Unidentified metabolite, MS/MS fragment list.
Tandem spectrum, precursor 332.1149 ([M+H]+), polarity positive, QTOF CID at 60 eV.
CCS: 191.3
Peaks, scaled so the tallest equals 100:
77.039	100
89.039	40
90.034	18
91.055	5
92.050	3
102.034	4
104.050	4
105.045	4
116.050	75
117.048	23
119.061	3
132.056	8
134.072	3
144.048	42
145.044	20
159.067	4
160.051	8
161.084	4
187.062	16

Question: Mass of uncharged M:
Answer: 331.1069
Question: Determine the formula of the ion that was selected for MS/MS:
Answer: C18H14N5O2+
Question: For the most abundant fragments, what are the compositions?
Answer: 116.050 C8H6N+; 90.034 C6H4N+; 77.039 C6H5+
Question: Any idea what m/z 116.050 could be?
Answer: C8H6N+
Question: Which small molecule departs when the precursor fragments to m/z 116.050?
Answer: C10H8N4O2
Question: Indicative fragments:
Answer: 77.039 = phenyl
Question: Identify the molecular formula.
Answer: C18H13N5O2
Question: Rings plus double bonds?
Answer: 15
Question: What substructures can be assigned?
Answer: amide; benzene ring
Question: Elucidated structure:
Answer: O=C(Nc1cccc(-c2nnc[nH]2)c1)c1cc(-c2ccccc2)no1
Question: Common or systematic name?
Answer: 3-phenyl-N-[3-(4H-1,2,4-triazol-3-yl)phenyl]-1,2-oxazole-5-carboxamide
